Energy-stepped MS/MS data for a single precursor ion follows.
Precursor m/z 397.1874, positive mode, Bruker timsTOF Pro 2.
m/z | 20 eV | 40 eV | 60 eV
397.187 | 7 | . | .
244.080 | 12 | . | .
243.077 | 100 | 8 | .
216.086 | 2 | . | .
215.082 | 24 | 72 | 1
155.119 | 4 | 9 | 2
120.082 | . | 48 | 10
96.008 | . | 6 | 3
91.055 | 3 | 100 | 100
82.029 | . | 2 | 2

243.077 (C13H11N2O3+) is most intense at low collision energy but is overtaken by 91.055 (C7H7+) at high collision energy.
Ion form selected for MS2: [M+H]+. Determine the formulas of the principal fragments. 243.077 C13H11N2O3+; 215.082 C12H11N2O2+; 120.082 C8H10N+; 91.055 C7H7+. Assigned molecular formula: C21H24N4O4. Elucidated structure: CN1CC2C(CCCN2C(=O)Cn2c(=O)ccn(Cc3ccccc3)c2=O)C1=O.
